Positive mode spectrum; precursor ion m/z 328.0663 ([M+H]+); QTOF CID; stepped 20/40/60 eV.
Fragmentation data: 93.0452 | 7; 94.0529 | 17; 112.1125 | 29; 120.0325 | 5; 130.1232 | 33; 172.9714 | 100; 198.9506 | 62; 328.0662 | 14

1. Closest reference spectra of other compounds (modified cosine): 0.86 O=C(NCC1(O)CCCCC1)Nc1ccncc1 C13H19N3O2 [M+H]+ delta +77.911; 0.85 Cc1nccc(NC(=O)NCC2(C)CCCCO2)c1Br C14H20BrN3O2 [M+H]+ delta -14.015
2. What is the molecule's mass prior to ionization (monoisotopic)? 327.0582
3. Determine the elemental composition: C13H18BrN3O2
4. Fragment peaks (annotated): 198.9506 C6H4BrN2O+, 172.9714 C5H6BrN2+, 130.1232 C7H16NO+
5. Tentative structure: CC(C)(O)CN(C(=O)Nc1ccncc1Br)C1CC1
